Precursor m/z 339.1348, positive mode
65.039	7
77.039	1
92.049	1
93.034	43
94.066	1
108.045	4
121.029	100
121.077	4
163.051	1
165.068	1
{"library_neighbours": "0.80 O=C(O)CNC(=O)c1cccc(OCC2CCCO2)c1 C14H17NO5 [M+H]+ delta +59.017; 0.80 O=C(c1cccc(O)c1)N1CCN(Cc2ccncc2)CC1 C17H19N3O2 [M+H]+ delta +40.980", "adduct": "[M+H]+", "formula": "C19H18N2O4", "fragments": "121.029 C7H5O2+, 93.034 C6H5O+, 65.039 C5H5+", "smiles": "Cn1c(=O)oc2cc(NC(=O)c3ccc(OCC4CC4)cc3)ccc21", "instrument": "Bruker timsTOF Pro 2", "collision_energy": "60 eV", "ccs": "190.6"}
